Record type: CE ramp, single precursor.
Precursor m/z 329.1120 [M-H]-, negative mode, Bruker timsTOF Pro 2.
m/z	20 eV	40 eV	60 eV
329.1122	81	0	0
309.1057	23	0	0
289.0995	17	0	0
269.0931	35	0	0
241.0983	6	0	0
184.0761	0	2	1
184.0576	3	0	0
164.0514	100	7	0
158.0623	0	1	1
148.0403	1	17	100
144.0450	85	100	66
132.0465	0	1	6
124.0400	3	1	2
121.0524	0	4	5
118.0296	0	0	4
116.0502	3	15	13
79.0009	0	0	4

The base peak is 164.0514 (C9H7FNO-) when the collision energy is low and 148.0403 (C8H6NO2-) when it is high.
FORMULA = C15H17F3N2O3
SMILES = Cc1ccc(NC(=O)C2CC(=O)N(C)C2)c(OCC(F)(F)F)c1
